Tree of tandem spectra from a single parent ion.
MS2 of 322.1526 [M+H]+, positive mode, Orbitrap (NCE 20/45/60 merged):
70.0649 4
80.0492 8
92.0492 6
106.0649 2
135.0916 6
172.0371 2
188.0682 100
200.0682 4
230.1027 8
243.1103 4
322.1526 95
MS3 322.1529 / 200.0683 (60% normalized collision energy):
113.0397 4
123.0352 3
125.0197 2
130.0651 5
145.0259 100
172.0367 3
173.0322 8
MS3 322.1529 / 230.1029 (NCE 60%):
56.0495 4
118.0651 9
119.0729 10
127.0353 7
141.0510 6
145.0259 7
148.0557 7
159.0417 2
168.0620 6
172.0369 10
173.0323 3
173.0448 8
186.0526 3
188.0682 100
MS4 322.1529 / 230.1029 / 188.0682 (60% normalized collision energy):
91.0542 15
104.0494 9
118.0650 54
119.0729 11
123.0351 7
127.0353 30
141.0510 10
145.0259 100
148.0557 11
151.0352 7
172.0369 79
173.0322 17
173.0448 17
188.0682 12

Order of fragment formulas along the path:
C17H19F3N3+, minus C7H10N2 gives C10H9F3N+
C17H19F3N3+, minus C6H6N gives C11H13F3N2+, minus C2H4N gives C9H9F3N+
1. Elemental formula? C17H18F3N3
2. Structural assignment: FC(F)(F)c1cccc(N2CCN(Cc3ccncc3)CC2)c1
